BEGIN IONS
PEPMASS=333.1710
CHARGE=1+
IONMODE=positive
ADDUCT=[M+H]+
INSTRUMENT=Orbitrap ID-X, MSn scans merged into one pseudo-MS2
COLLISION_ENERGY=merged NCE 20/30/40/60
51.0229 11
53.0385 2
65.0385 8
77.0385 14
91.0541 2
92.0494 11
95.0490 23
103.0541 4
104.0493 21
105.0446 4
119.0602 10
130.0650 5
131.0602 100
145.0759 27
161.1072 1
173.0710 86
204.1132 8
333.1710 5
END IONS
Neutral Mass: 332.1637
Candidate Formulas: C20H20N4O (0.0 ppm), C20H28S2 (+1.4 ppm), C14H25ClF4N2 (-1.6 ppm), C10H26F2N6S2 (+2.7 ppm), C17H26F2O2S (+4.7 ppm); 23 CHNOPSFCl formulas within 5 ppm
Formula: C20H20N4O
Fragments: 173.0710 C10H9N2O+; 145.0759 C9H9N2+; 131.0602 C8H7N2+; 104.0493 C7H6N+; 95.0490 C6H7O+
Diagnostic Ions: 77.0385 = phenyl
Smiles: CC(c1cccc(C#N)c1)N(C)C(=O)CCc1[nH]nc2ccccc12
